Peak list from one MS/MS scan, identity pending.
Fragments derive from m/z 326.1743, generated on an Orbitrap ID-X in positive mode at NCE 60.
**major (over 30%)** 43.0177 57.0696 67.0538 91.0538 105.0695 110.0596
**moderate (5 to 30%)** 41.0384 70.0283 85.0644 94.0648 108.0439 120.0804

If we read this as [M+H]+, the neutral should be 326.1743 - 1.0073 = 325.1670 Da.
Tolerance 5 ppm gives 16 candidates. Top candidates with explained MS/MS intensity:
C15H24ClN5O +0.3 ppm, 100%
C14H24N5O2P +0.8 ppm, 100%
C20H23NO3 -2.4 ppm, 100%
C13H20FN7O2 +2.4 ppm, 100%
Fragment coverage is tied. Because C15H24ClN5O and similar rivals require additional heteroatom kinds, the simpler C20H23NO3 is chosen (-2.4 ppm; RDBE 10).
The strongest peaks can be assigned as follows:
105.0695 C8H9+, loss of C12H15NO3
91.0538 C7H7+, loss of C13H17NO3; benzyl/tropylium
67.0538 C5H7+, loss of C15H17NO3
57.0696 C4H9+, loss of C16H15NO3; butyl cation
43.0177 C2H3O+, loss of C18H21NO2
Fragment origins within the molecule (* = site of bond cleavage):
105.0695 *CCc1ccccc1
91.0538 *Cc1ccccc1
Annotation: c1ccccc1CCC(=O)Nc1ccc(OCC2CCCO2)cc1, C20H23NO3
